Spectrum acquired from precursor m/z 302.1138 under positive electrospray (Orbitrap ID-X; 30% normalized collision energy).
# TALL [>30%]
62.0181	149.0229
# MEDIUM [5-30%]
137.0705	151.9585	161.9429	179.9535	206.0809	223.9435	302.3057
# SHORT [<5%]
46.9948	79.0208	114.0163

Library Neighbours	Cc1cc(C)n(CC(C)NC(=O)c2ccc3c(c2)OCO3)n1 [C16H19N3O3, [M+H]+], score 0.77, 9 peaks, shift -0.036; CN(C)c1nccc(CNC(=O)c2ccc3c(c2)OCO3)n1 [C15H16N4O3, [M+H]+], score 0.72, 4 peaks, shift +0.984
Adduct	[M+H]+
Candidate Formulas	C15H15N3O4 (+0.9 ppm), C16H11N7 (-3.6 ppm), C11H22F2NO2PS (-3.9 ppm), C9H16N7O3P (+4.3 ppm), C18H14F3N (-4.4 ppm); 18 CHNOPSFCl formulas within 5 ppm
Formula	C15H15N3O4
Fragments	206.0809 C11H12NO3+; 149.0229 C8H5O3+; 137.0705 C7H9N2O+
Rdbe	10
Smiles	C1Oc2ccc(C(=O)NCCCn3ncccc3=O)cc2O1
